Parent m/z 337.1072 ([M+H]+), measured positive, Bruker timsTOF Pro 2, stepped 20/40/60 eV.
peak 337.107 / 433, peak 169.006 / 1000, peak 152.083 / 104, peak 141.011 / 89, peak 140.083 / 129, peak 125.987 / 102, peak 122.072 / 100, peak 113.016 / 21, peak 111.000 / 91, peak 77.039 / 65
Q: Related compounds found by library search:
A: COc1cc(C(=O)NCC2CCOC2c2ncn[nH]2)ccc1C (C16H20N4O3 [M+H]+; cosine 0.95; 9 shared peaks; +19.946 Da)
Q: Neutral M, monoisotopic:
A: 336.0989
Q: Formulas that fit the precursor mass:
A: C15H17ClN4O3 (+3.0 ppm), C8H19F2N4O6P (-3.3 ppm), C13H18F6OS (+5.0 ppm), C9H18F2N2O9 (+5.6 ppm), C12H17FN2O8 (+9.0 ppm); 94 CHNOPSFCl formulas within 10 ppm
Q: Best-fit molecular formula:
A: C15H17ClN4O3
Q: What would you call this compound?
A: 3-chloro-4-methoxy-N-{[(2S,3S)-2-(1H-1,2,4-triazol-5-yl)oxolan-3-yl]methyl}benzamide
Q: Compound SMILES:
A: COc1ccc(C(=O)NCC2CCOC2c2ncn[nH]2)cc1Cl
